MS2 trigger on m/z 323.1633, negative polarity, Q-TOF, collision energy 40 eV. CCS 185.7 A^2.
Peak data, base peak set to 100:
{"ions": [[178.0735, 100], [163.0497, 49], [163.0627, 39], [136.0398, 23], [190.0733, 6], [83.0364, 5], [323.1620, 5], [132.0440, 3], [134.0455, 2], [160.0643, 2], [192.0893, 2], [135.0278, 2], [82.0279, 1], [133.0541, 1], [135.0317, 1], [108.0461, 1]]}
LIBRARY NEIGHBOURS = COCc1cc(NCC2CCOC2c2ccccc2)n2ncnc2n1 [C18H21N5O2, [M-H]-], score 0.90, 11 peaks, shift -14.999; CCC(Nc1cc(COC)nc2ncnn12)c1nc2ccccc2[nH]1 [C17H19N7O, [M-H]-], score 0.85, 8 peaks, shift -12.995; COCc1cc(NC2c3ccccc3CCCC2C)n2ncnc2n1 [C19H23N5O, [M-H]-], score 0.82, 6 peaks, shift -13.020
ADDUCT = [M-H]-
FORMULA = C17H20N6O
FRAGMENTS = 190.0733 C8H8N5O-; 178.0735 C7H8N5O-; 163.0627 C7H7N4O-; 163.0497 C6H5N5O-
SMILES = COCc1cc(NCC2CCc3ccccc3N2)n2ncnc2n1
